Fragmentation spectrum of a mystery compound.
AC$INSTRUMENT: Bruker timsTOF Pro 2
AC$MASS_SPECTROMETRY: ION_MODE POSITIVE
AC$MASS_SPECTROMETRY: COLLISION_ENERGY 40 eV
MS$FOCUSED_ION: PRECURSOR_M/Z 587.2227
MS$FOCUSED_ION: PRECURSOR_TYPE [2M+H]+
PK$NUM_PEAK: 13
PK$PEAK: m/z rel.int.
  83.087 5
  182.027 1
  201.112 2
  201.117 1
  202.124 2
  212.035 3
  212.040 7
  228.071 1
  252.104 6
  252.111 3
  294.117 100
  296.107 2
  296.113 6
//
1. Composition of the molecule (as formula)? C15H19NO3S
2. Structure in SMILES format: CCS(=O)(=O)c1ccc(NC(=O)CC2C=CCC2)cc1
